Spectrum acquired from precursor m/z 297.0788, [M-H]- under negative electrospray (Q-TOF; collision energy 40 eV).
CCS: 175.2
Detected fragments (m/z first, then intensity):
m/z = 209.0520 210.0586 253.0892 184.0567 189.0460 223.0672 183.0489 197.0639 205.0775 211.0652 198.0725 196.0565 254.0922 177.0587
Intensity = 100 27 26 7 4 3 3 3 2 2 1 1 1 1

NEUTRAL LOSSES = CO2 (carbon dioxide) to 253.0892
FORMULA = C15H11FN4O2
GROUPS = carboxylic acid; benzene ring; pyridine; aryl fluoride
SMILES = Cn1nncc1C=Cc1cc(C(=O)O)c2ccc(F)cc2n1
